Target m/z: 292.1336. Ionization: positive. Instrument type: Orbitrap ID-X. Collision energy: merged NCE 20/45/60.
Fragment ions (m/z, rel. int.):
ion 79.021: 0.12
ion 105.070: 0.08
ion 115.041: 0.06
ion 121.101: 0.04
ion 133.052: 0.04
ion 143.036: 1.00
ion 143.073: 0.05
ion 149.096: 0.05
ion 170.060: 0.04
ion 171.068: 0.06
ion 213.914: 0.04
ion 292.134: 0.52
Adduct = [M+H-H2O]+
Neutral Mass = 309.1365
Precursor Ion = C19H18NO2+
Fragments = 143.036 C9H5NO+; 115.041 C8H5N+; 105.070 C8H9+
Formula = C19H19NO3
Rdbe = 11
Class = Organoheterocyclic compounds > Indoles and derivatives > Indolecarboxylic acids and derivatives
Groups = carboxylic acid, benzene ring, indole
Smiles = Cc1ccc(C)c(OCCn2cc(C(=O)O)c3ccccc32)c1
